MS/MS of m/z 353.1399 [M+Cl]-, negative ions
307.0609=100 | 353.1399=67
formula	C16H22N4O3
smiles	c1cnc(OC2CCC(NC(=O)C3CC(=O)N(C)C3)CC2)nc1
instrument	Orbitrap ID-X
collision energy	NCE 15/20/60 merged
